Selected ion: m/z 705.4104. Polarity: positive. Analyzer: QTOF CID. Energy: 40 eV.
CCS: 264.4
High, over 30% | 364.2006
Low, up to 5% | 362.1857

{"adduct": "[2M+Na]+", "formula": "C20H27N3O2", "precursor_ion": "C40H54N6NaO4+"}
